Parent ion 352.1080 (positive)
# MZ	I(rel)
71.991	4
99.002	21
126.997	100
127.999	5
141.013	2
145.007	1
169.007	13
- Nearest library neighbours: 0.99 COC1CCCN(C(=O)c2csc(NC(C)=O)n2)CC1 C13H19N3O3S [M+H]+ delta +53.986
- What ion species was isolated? [M+H]+
- State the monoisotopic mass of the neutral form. 351.1001
- Possible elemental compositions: C22H13N3O2 (-0.2 ppm), C14H23ClNO5P (+1.4 ppm), C7H14F5N9S (-1.7 ppm), C14H17N5O4S (+1.7 ppm), C12H25ClF2NO2PS (+2.0 ppm); 95 CHNOPSFCl formulas within 10 ppm
- Based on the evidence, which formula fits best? C14H17N5O4S
- What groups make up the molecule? amide; methoxy; pyrrolidine; thiazole
- What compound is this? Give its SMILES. COC1CC(c2nc(C)no2)N(C(=O)c2csc(NC(C)=O)n2)C1
- Instrument: Bruker timsTOF Pro 2
- CE: 60 eV
- Collision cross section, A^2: 180.1
